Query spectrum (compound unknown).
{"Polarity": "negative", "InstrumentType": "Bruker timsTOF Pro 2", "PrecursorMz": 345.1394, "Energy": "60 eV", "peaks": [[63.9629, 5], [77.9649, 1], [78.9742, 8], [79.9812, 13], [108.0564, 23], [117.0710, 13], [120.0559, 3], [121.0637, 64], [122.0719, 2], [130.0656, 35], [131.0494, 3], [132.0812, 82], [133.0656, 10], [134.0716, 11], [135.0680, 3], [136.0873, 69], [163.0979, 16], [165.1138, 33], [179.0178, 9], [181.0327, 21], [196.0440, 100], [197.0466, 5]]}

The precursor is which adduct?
[M-H]-
Provide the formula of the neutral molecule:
C17H22N4O2S
What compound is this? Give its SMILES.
Cc1nc(C2CCN(S(=O)(=O)c3ccc4c(c3)CCC4)CC2)n[nH]1
